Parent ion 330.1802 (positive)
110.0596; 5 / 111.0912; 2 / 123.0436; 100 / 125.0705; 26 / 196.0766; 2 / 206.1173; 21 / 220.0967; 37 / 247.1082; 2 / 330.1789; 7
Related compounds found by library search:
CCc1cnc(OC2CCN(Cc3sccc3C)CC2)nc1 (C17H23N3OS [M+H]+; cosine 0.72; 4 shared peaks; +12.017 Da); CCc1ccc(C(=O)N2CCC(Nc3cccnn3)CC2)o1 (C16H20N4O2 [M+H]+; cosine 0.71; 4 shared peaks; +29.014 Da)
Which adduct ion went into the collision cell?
[M+H]+
Neutral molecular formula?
C18H23N3O3
What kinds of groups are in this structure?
amide, piperidine, furan, pyrimidine
SMILES:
n1c(OC2CCN(C(=O)c3cc(C)oc3C)CC2)cc(C)nc1C
MS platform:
Orbitrap ID-X
CE:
NCE 30
